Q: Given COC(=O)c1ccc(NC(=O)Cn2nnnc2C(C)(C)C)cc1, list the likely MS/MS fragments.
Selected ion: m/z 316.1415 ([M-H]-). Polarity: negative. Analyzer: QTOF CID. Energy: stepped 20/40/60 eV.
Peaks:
97.076 | 4%; 99.081 | 34%; 125.083 | 21% [C5H9N4-]; 134.037 | 3% [C6H4N3O-]; 135.045 | 2% [C8H7O2-]; 139.099 | 15% [C6H11N4-]; 149.060 | 5%; 150.056 | 4% [C8H8NO2-]; 231.064 | 10%; 260.129 | 6%; 288.136 | 17%; 316.141 | 100% [C15H18N5O3-]
CCS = 197.9
